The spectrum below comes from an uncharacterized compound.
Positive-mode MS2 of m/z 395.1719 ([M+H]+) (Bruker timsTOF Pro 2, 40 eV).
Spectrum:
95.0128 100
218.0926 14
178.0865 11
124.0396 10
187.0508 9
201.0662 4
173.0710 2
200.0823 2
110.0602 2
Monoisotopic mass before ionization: 394.1641
Best-matching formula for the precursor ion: C21H23N4O4+
Write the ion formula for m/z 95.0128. C5H3O2+
Formula: C21H22N4O4
In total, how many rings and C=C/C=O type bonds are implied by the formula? 13
Candidate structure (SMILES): Cc1noc2nc(C3CC3)cc(C(=O)NC3CCN(C(=O)c4ccco4)CC3)c12
